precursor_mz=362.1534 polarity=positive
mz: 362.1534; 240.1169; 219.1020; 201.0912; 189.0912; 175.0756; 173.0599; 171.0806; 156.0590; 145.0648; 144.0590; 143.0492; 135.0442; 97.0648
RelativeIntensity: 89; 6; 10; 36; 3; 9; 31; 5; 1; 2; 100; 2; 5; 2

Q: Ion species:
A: [M+H]+
Q: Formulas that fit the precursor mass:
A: C9H25FN7O3PS (0.0 ppm), C18H23N3O3S (+0.3 ppm), C17H25ClFNO4 (+1.4 ppm), C15H27ClF3NOS (+2.0 ppm), C15H24FN3O4S (-2.9 ppm); 40 CHNOPSFCl formulas within 5 ppm
Q: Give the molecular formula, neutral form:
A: C18H23N3O3S
Q: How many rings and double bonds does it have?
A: 9
Q: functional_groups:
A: benzene ring
Q: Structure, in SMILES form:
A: CCCc1nsc(NCC2(c3ccc4c(c3)OCO4)CCOCC2)n1
Q: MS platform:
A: Orbitrap ID-X
Q: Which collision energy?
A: NCE 20%
